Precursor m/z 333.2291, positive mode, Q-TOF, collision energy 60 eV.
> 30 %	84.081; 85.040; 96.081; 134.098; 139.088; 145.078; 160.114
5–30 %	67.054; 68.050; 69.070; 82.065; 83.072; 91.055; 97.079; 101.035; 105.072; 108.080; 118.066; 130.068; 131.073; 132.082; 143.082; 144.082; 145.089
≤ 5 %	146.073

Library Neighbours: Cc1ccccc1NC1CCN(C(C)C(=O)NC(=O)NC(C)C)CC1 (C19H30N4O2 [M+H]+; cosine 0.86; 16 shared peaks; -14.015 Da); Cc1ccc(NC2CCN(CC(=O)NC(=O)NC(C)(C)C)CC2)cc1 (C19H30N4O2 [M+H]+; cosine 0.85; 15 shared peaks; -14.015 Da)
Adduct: [M+H]+
Candidate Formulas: C15H29FN4O3 (-1.6 ppm), C18H28N4O2 (+1.8 ppm), C13H28F4N4O (+5.7 ppm), C14H24N10 (+9.9 ppm), C18H33FO2S (+9.9 ppm); 16 CHNOPSFCl formulas within 10 ppm
Formula: C18H28N4O2
Fragments: 139.088 C7H11N2O+, 134.098 C9H12N+, 96.081 C6H10N+, 85.040 C3H5N2O+, 84.081 C5H10N+
Diagnostic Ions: 84.081 = tetrahydropyridinium (piperidine type)
Smiles: CCCNC(=O)NC(=O)CN1CCC(Nc2ccc(C)cc2)CC1
